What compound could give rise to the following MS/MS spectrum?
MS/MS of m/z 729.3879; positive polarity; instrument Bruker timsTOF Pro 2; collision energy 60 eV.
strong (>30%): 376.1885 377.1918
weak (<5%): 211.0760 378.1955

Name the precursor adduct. [2M+Na]+. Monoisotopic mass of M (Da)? 353.1991. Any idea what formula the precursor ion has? C44H54N2NaO6+. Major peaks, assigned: 376.1885 C22H27NNaO3+. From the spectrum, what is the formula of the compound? C22H27NO3. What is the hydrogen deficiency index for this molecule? 10. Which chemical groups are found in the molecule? amide; alcohol; benzene ring; pyrrolidine. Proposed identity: {1-[2-(3-methylphenoxy)benzoyl]-3-propylpyrrolidin-3-yl}methanol. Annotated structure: c1(Oc2cccc(C)c2)ccccc1C(=O)N1CCC(CO)(CCC)C1.
